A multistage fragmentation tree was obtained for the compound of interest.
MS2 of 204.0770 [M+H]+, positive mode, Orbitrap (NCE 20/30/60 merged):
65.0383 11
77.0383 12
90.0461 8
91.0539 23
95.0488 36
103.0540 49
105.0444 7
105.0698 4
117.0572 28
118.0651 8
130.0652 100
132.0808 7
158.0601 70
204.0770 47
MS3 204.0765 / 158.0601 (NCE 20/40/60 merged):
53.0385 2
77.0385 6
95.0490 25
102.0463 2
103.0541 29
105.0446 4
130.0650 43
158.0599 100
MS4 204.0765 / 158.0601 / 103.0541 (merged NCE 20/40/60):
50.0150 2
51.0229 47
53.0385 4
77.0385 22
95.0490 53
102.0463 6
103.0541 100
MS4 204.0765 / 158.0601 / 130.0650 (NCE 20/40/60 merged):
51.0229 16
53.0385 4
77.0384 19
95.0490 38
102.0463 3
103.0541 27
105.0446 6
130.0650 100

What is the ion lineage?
C10H10N3O2+, minus H2N2O gives C10H8NO+, minus C2HNO gives C8H7+
C10H10N3O2+, minus H2N2O gives C10H8NO+, minus CO gives C9H8N+
1. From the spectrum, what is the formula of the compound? C10H9N3O2
2. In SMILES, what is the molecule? Cc1ccc(-n2cc(C(=O)O)nn2)cc1
3. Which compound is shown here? 1-(4-methylphenyl)-1H-1,2,3-triazole-4-carboxylic acid
